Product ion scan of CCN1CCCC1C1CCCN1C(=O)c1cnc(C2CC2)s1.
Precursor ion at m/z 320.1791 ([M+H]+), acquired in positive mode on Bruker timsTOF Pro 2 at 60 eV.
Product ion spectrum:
70.0647 31 C4H8N+
77.0385 59 C6H5+
79.0541 81 C6H7+
80.0497 89 C5H6N+
91.0539 38 C7H7+
96.0809 62 C6H10N+
97.0110 197
98.0063 72 C4H4NS+
98.0969 207 C6H12N+
124.0221 999 C6H6NS+
124.1121 34 C8H14N+
126.0375 70 C6H8NS+
146.0975 29
152.0171 222 C7H6NOS+
